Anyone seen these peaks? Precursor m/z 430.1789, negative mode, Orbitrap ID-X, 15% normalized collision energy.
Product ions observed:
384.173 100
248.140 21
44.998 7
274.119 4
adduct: [M+HCOO]-
formula: C21H24FN3O3
fragments: 384.173 C21H23FN3O3-, 274.119 C14H16N3O3-, 248.140 C13H18N3O2-
smiles: CCc1cnccc1CNC(=O)C1CC(O)CN1C(=O)Cc1ccccc1F
